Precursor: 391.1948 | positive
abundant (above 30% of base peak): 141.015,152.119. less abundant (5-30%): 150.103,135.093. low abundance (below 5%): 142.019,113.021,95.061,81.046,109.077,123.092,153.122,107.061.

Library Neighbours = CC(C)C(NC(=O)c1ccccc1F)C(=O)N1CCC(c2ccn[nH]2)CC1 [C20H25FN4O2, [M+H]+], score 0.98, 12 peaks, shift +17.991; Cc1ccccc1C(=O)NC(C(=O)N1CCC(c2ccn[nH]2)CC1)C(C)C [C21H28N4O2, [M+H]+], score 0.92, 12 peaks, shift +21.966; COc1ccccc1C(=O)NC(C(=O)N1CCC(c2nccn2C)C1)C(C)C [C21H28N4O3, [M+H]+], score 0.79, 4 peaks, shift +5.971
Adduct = [M+H]+
Formula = C20H24F2N4O2
Smiles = CC(C)C(NC(=O)c1c(F)cccc1F)C(=O)N1CCC(c2ccn[nH]2)CC1
Instrument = Bruker timsTOF Pro 2
Collision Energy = 60 eV
Ccs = 184.9
